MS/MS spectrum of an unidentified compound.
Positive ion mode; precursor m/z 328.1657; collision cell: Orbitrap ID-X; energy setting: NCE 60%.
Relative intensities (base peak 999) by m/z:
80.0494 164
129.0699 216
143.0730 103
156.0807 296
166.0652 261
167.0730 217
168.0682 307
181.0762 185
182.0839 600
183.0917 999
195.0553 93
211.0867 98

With [M+H]+ as the ion type, we get M = 328.1657 - 1.0073 = 327.1584.
Neutral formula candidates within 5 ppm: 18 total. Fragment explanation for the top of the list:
C9H23FN7O3P +0.1 ppm, 68%
C18H21N3O3 +0.4 ppm, 100%
C16H23F2N3S +1.1 ppm, 22%
C11H21N9OS -1.7 ppm, 22%
C12H22N7O2P +3.6 ppm, 48%
Highest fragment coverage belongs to C18H21N3O3, which deviates by +0.4 ppm and has RDBE 10.
How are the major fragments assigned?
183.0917 C12H11N2+, loss of C6H11NO3
182.0839 C12H10N2+, loss of C6H12NO3
181.0762 C12H9N2+, loss of C6H13NO3
168.0682 C11H8N2+, loss of C7H14NO3
167.0730 C12H9N+, loss of C6H13N2O3
166.0652 C12H8N+, loss of C6H14N2O3
80.0494 C5H6N+, loss of C13H16N2O3
Record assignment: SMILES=O=C(NCC1COCCO1)c1cnn(-c2ccccc2)c1C1CC1; formula=C18H21N3O3
